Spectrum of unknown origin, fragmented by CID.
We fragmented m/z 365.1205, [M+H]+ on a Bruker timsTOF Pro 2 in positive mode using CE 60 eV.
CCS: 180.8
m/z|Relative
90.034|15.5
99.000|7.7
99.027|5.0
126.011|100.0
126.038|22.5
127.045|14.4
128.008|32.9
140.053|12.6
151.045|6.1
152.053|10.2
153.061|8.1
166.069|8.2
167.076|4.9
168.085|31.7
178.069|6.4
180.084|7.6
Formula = C17H21ClN4OS
Smiles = CCc1csc(C2CCCN(C(=O)NCc3ccc(Cl)cn3)C2)n1
Name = N-[(5-chloropyridin-2-yl)methyl]-3-(4-ethyl-1,3-thiazol-2-yl)piperidine-1-carboxamide
